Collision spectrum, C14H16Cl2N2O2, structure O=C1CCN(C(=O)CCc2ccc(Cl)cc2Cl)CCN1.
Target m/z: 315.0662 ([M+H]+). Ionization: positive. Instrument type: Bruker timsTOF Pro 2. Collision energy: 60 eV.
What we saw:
86.0606	19	C4H8NO+
98.0598	22	C5H8NO+
101.0385	21	C8H5+
102.0469	60	C8H6+
137.0154	28	C8H6Cl+
138.0245	18	C8H7Cl+
158.9765	100	C7H5Cl2+
172.9918	15	C8H7Cl2+
